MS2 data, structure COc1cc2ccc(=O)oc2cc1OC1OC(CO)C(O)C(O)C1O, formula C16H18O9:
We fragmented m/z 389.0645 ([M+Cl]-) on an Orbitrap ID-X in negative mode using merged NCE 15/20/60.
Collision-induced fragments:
104.0265 <3%>; 148.0160 <5%> C8H4O3-; 176.0108 <32%> C9H4O4-; 191.0346 <100%> C10H7O4-; 389.0640 <3%>
